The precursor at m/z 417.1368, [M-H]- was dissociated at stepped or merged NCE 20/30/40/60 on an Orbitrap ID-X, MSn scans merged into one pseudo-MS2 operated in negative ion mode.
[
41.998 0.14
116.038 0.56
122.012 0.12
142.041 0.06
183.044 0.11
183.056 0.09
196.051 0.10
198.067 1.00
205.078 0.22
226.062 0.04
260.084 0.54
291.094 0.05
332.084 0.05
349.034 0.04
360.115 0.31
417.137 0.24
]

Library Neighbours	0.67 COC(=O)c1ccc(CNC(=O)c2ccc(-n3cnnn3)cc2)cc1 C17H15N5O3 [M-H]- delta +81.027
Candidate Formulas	C23H19FN4O3 (-0.1 ppm), C14H28ClFN4O5S (-2.9 ppm), C10H24ClFN10O3S (+3.5 ppm); 96 CHNOPSFCl formulas within 5 ppm
Formula	C23H19FN4O3
Precursor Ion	C23H18FN4O3-
Smiles	C#CCNC(=O)c1cccc(-c2noc(C3CC(=O)N(C)C3c3ccc(F)cc3)n2)c1
